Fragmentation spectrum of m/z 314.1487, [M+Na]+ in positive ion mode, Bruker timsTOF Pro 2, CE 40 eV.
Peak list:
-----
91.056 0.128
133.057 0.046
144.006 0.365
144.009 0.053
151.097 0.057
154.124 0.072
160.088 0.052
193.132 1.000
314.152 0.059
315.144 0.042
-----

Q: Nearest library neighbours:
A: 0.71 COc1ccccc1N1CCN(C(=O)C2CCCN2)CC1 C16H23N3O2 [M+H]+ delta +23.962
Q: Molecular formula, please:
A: C15H21N3O3
Q: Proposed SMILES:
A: C1CCCCC(=O)N1CCCNC(=O)c1cccnc1O
